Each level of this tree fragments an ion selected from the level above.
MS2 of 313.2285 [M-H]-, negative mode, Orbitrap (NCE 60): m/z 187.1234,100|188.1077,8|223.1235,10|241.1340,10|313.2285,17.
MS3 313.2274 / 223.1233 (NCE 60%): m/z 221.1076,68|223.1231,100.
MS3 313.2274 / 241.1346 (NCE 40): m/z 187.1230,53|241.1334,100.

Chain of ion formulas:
C20H29N2O-, minus C5H14O gives C15H15N2-
C20H29N2O-, minus C5H12 gives C15H17N2O-
Formula: C20H30N2O
Smiles: CCCC(CCC)C(=O)Nc1c2c(nc3c1CCC3)CCCC2
Name: N-{1H,2H,3H,5H,6H,7H,8H-CYCLOPENTA[B]QUINOLIN-9-YL}-2-PROPYLPENTANAMIDE
